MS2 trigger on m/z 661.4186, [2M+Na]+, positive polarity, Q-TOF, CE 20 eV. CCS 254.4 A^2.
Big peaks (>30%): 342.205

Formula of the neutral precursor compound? C19H29NO3. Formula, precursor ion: C38H58N2NaO6+. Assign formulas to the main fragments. 342.205 C19H29NNaO3+.
